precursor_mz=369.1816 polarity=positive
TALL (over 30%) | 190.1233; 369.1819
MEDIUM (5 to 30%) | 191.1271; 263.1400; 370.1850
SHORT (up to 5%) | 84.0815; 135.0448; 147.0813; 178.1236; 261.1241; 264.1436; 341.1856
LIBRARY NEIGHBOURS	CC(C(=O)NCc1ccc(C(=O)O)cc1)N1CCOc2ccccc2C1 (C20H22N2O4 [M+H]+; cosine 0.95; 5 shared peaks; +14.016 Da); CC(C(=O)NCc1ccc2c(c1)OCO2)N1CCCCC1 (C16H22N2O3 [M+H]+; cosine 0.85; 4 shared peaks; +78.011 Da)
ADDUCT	[M+H]+
CANDIDATE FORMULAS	C22H20N6 (-1.7 ppm), C21H24N2O4 (+1.9 ppm), C21H24F4O (-5.4 ppm), C14H26F6N2S (+6.1 ppm), C19H23F3N2O2 (+8.6 ppm); 69 CHNOPSFCl formulas within 10 ppm
FORMULA	C21H24N2O4
GROUPS	carboxylic acid; amide; tertiary amine; benzene ring
SMILES	c12ccccc1CN(C(C)C(=O)NCc1ccc(C(=O)O)cc1)CC(C)O2
INSTRUMENT	Bruker timsTOF Pro 2
COLLISION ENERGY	20 eV
CCS	192.7
